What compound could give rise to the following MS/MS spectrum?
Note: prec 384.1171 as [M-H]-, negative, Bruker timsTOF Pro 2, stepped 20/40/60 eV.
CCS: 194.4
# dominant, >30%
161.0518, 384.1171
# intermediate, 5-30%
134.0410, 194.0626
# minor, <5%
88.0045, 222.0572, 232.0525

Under [M-H]-, neutral M equals 384.1171 + 1.0073 = 385.1244 Da.
123 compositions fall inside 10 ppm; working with C20H17F2N3O3 (+1.5 ppm; RDBE 13).
Reading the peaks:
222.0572 C11H9FNO3-, loss of C9H7FN2
194.0626 C10H9FNO2-, loss of C10H7FN2O
161.0518 C9H6FN2-, loss of C11H10FNO3
134.0410 C8H5FN-, loss of C12H11FN2O3
Which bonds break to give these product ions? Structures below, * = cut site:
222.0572 *C(=O)C(=O)NC(CO)Cc1ccc(F)cc1
194.0626 *C(=O)NC(CO)Cc1ccc(F)cc1
161.0518 *Nc1cnc2c(F)cccc2c1
134.0410 *NC(*)Cc1ccc(F)cc1
What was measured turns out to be O=C(Nc1cnc2c(F)cccc2c1)C(=O)NC(CO)Cc1ccc(F)cc1, i.e. C20H17F2N3O3.
